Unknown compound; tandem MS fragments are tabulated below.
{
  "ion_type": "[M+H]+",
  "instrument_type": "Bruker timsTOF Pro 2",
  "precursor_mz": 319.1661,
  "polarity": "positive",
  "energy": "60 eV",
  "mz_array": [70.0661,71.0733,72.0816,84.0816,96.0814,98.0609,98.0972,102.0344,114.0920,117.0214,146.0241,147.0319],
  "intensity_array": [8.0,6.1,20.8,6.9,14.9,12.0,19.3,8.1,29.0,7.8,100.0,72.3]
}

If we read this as [M+H]+, the neutral should be 319.1661 - 1.0073 = 318.1588 Da.
Only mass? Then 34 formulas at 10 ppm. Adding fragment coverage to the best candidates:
C10H22N8O2S +0.6 ppm, 23%
C17H22N2O4 +2.7 ppm, 84%
C15H19FN6O -5.1 ppm, 28%
C10H19FN8O3 +7.6 ppm, 49%
C12H20F2N6O2 -8.7 ppm, 49%
Formula C17H22N2O4 matches the most product ion signal (+2.7 ppm, 8 rings plus double bonds).
The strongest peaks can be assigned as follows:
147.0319 C8H5NO2+, loss of C9H18NO2
146.0241 C8H4NO2+, loss of C9H19NO2
114.0920 C6H12NO+, loss of C11H11NO3
102.0344 C7H4N+, loss of C10H19NO4
98.0972 C6H12N+, loss of C11H11NO4
98.0609 C5H8NO+, loss of C12H15NO3
96.0814 C6H10N+, loss of C11H13NO4
72.0816 C4H10N+, loss of C13H13NO4
70.0661 C4H8N+, loss of C13H15NO4
Annotated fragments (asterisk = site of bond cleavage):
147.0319 *Oc1ccc(C#N)cc1OC
146.0241 *Oc1ccc(C#N)cc1OC
102.0344 *c1ccc(C#N)cc1*
Name: 3-methoxy-4-{2-oxo-2-[(5S)-2,2,5-trimethylmorpholin-4-yl]ethoxy}benzonitrile; Formula: C17H22N2O4; SMILES: COc1cc(C#N)ccc1OCC(=O)N1CC(C)(C)OCC1C
